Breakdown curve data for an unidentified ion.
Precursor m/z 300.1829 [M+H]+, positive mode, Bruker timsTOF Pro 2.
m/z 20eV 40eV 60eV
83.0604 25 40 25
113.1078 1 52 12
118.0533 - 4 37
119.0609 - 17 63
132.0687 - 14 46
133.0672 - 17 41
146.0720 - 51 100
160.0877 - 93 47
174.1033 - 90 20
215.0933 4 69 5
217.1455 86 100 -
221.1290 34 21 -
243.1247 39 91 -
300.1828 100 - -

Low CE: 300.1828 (C16H22N5O+) most intense. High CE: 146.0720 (C8H8N3+) most intense.
Fragments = 243.1247 C13H15N4O+, 217.1455 C12H17N4+, 215.0933 C11H11N4O+, 174.1033 C10H12N3+, 160.0877 C9H10N3+, 146.0720 C8H8N3+, 119.0609 C7H7N2+, 118.0533 C7H6N2+
Formula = C16H21N5O
Smiles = O=C(NC1CC1)N1CCCN(c2nc3ccccc3[nH]2)CC1
